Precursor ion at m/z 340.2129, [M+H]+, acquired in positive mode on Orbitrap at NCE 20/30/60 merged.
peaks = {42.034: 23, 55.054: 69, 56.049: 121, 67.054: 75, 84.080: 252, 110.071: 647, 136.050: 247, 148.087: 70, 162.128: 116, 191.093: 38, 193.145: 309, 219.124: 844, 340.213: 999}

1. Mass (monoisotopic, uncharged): 339.2059
2. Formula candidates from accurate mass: C19H33NS2 (+0.5 ppm), C19H25N5O (-0.8 ppm), C11H29N7O3S (+1.1 ppm), C16H31F2NO2S (+3.7 ppm); 10 CHNOPSFCl formulas within 5 ppm
3. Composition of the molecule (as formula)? C19H25N5O
4. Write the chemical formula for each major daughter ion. 219.124 C11H15N4O+; 193.145 C10H17N4+; 148.087 C8H10N3+; 110.071 C5H8N3+; 84.080 C5H10N+; 67.054 C5H7+; 56.049 C3H6N+; 55.054 C4H7+
5. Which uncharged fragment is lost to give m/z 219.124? C8H11N
6. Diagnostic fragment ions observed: 84.080 = tetrahydropyridinium (piperidine type)
7. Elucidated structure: Cc1cc(NC2CCN(C(=O)Nc3ccc(C)c(C)c3)CC2)ncn1
